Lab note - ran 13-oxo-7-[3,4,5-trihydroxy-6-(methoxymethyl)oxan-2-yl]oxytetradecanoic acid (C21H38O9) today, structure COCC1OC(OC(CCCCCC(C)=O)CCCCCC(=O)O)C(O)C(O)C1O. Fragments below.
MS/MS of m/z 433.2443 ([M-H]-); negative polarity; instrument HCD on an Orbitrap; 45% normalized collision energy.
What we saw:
strong (>30%): 59.014 [C2H3O2-] 71.014 [C3H3O2-] 239.164 [C14H23O3-] 257.175 [C14H25O4-]
medium (5-30%): 58.006 [C2H2O2-] 73.029 [C3H5O2-] 83.014 [C4H3O2-]
